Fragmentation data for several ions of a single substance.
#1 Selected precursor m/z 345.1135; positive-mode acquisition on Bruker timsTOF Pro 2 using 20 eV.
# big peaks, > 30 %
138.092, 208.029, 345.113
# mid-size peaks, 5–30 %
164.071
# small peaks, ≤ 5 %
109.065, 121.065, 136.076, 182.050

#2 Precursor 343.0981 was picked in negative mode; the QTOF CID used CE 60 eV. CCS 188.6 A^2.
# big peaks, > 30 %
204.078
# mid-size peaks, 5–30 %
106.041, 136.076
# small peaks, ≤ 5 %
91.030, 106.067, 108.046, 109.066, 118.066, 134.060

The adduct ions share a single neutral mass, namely 344.1062 from 345.1135 as [M+H]+; 344.1054 from 343.0981 as [M-H]-.
From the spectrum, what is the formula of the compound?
C15H16N6O2S
Peak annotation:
from the [M+H]+ precursor, 208.029 C7H6N5OS+; 164.071 C9H10NO2+; 138.092 C8H12NO+; 136.076 C8H10NO+
Structure, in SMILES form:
Cc1[nH]ncc1-c1nnc(NC(=O)N2CCCc3occc3C2)s1
